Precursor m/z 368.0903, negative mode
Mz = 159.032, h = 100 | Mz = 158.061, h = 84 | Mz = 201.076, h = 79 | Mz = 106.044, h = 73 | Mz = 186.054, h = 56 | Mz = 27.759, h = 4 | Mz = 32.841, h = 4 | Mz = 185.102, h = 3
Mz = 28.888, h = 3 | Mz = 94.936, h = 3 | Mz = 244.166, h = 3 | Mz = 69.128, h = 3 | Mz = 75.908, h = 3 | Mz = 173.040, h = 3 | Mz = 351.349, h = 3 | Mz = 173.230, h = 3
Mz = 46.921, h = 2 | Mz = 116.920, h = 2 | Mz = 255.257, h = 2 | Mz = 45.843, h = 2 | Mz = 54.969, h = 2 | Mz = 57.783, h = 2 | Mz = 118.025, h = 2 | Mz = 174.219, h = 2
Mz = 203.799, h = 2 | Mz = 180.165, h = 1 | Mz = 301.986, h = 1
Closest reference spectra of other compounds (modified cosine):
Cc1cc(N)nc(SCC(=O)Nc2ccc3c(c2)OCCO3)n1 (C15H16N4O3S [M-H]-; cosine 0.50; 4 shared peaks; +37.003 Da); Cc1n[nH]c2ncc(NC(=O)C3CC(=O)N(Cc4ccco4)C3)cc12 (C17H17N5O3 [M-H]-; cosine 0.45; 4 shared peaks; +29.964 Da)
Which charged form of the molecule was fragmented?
[M-H]-
From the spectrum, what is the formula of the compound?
C18H16ClN5O2
Functional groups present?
amide; lactam; benzene ring; pyridine; pyrazole; aryl chloride
Propose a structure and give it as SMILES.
Cc1n[nH]c2ncc(NC(=O)C3CC(=O)N(c4ccccc4Cl)C3)cc12
Which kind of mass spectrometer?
Bruker timsTOF Pro 2
CE:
60 eV
Collision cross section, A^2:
202.1
